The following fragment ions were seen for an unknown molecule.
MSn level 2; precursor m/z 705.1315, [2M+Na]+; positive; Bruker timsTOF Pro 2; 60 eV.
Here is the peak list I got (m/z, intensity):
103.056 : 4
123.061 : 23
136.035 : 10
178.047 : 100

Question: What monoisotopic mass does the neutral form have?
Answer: 341.0709
Question: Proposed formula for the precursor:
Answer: C26H30F8N2NaO6S2+
Question: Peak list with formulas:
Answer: 136.035 C3H6F3NNa+, 123.061 C8H8F+
Question: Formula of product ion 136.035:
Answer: C3H6F3NNa+
Question: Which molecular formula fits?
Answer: C13H15F4NO3S
Question: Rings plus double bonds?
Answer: 5
Question: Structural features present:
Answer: amide; sulfone; benzene ring; trifluoromethyl; aryl fluoride
Question: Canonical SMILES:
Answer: CC(c1ccc(F)cc1)S(=O)(=O)CC(=O)N(C)CC(F)(F)F
